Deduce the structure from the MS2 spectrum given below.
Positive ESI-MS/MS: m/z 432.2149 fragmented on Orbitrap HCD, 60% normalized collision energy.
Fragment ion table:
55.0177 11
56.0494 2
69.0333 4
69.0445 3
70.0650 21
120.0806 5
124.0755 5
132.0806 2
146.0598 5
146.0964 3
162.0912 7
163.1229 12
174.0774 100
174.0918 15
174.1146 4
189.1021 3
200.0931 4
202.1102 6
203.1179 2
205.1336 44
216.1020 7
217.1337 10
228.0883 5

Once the [M+H]+ adduct is accounted for, M = 432.2149 - 1.0073 = 431.2076 Da.
Tolerance 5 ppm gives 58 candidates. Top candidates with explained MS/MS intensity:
C20H26FN7O3 -1.1 ppm, 100%
C23H25N7O2 +1.5 ppm, 100%
C21H30N5O3P -2.3 ppm, 100%
C22H30ClN5O2 -2.7 ppm, 100%
Parsimony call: C23H25N7O2 (+1.5 ppm, RDBE 15) beats C20H26FN7O3, which covers the fragments equally but needs more heteroatom kinds.
Fragment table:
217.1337 C13H17N2O+, loss of C10H9N5O
216.1020 C13H14NO2+, loss of C10H12N6
205.1336 C12H17N2O+, loss of C11H9N5O
174.0918 C11H12NO+, loss of C12H14N6O
174.0774 C8H8N5+, loss of C15H18N2O2
163.1229 C10H15N2+, loss of C13H11N5O2
162.0912 C10H12NO+, loss of C13H14N6O
70.0650 C4H8N+, loss of C19H18N6O2
55.0177 C3H3O+, loss of C20H23N7O
Interpreted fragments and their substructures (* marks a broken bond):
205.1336 *N1CCN(c2ccc(C(C)=O)cc2)CC1
163.1229 *c1ccc(N2CCN(*)CC2)cc1
Correct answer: CC(=O)c1ccc(N2CCN(C(=O)C3CN(c4cc(-n5cccn5)ncn4)C3)CC2)cc1 with formula C23H25N7O2
